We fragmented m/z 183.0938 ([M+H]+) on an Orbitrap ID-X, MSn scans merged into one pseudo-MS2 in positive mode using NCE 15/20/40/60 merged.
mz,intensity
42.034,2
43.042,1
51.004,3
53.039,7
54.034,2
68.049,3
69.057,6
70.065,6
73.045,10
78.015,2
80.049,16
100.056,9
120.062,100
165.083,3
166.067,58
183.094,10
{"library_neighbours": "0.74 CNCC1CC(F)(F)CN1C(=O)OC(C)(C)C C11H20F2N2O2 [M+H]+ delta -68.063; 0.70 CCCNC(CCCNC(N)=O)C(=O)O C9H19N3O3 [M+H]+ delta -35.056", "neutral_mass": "182.0867", "candidate_formulas": "C6H12F2N2O2 (-0.9 ppm), C11H15Cl (+1.6 ppm), C7H16FO2P (-3.7 ppm); 4 CHNOPSFCl formulas within 5 ppm", "formula": "C6H12F2N2O2", "fragments": "166.067 C6H10F2NO2+, 120.062 C5H8F2N+, 100.056 C5H7FN+, 70.065 C4H8N+, 69.057 C4H7N+", "class": "Carboxylic acids and derivatives / Amino acids, peptides, and analogues", "groups": "carboxylic acid, primary amine", "smiles": "NCCCC(N)(C(=O)O)C(F)F", "name": "Eflornithine"}
